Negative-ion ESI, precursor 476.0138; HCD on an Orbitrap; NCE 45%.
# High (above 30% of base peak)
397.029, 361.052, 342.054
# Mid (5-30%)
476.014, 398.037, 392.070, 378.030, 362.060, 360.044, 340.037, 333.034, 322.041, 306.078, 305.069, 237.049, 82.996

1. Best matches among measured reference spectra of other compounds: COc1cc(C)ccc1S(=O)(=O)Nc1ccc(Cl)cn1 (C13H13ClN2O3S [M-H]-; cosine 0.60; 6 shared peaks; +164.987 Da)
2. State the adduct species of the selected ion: [M-H]-
3. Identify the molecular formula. C20H14Cl2FN5O2S
4. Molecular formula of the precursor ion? C20H13Cl2FN5O2S-
5. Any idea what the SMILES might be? CS(=O)(=O)Nc1cc(-c2ccc3ncnc(Nc4ccc(F)c(Cl)c4)c3c2)cnc1Cl
